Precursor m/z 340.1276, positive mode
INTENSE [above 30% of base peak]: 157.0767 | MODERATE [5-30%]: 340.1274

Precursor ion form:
[M+H]+
Formula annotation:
C16H16F3N3O2
What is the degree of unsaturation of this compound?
9
Structure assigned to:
(3S,4S)-1-[(1-phenyl-1H-pyrazol-3-yl)methyl]-4-(trifluoromethyl)pyrrolidine-3-carboxylic acid
Structure, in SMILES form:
O=C(O)C1CN(Cc2ccn(-c3ccccc3)n2)CC1C(F)(F)F
Instrument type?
Bruker timsTOF Pro 2
Energy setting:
20 eV
CCS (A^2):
174.2
